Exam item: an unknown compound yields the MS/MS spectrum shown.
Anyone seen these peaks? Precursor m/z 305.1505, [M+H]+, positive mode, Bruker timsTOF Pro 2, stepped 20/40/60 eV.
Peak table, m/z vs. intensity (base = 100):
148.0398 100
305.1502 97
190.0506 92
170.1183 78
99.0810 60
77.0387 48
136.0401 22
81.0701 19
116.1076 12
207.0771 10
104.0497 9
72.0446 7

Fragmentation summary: 190.0506 C10H8NO3+; 170.1183 C9H16NO2+; 148.0398 C8H6NO2+
Calculated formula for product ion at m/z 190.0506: C10H8NO3+
Deduce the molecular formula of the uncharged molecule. C16H20N2O4
Anyone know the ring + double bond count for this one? 8
Proposed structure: CC(NC(=O)CCn1c(=O)oc2ccccc21)C1CCCO1
